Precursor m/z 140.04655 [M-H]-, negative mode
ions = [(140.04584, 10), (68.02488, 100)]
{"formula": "C5H7N3O2", "smiles": "O=C(O)CCn1cncn1", "instrument": "Orbitrap ID-X", "collision_energy": "NCE 15%"}
